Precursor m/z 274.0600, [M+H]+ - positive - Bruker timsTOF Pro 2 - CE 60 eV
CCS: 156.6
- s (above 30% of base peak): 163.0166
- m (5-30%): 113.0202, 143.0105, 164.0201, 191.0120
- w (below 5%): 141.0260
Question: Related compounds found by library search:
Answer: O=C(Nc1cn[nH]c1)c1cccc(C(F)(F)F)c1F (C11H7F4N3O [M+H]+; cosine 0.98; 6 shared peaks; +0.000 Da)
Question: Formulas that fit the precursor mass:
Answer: C11H7F4N3O (+0.7 ppm), C13H11ClF3N (-1.8 ppm), C16H7N3O2 (-4.0 ppm), C7H9FN7O2P (-4.4 ppm), C6H10F3N5O2S (+7.3 ppm); 33 CHNOPSFCl formulas within 10 ppm
Question: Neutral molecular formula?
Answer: C11H7F4N3O
Question: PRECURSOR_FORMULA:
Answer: C11H8F4N3O+
Question: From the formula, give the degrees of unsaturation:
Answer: 8
Question: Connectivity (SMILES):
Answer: O=C(Nc1cc[nH]n1)c1cccc(C(F)(F)F)c1F
